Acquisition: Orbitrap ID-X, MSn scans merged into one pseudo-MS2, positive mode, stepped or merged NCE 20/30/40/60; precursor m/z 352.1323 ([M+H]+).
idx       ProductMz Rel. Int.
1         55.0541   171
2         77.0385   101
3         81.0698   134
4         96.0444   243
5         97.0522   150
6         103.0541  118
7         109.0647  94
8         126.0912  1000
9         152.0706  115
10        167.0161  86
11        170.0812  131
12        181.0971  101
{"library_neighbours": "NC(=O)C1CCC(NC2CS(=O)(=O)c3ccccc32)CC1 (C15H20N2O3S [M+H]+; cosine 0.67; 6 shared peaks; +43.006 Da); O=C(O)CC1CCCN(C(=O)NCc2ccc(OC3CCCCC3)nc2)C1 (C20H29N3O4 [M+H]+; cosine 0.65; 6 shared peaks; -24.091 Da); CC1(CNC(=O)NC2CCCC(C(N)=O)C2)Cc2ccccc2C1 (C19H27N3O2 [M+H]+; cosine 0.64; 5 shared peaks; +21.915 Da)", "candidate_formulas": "C16H21N3O4S (-0.7 ppm), C8H23ClFN7O3S (-1.5 ppm), C22H16F3N (+4.4 ppm); 40 CHNOPSFCl formulas within 5 ppm", "formula": "C16H21N3O4S", "groups": "imide; sulfonamide; urea; benzene ring", "smiles": "CCC1=C(C)CN(C(=O)NCCc2ccc(S(N)(=O)=O)cc2)C1=O"}
